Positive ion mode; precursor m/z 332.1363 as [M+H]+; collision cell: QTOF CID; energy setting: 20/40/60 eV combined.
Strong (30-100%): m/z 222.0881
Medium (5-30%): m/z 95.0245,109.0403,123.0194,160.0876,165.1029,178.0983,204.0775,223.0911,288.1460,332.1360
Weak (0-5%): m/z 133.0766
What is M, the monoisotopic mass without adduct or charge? 331.1281. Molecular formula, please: C15H17N5O4. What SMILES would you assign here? CC(C)C(NC(=O)c1cnc(C(=O)O)cn1)c1nc(C2CC2)no1. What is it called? 5-{[1-(3-cyclopropyl-1,2,4-oxadiazol-5-yl)-2-methylpropyl]carbamoyl}pyrazine-2-carboxylic acid.
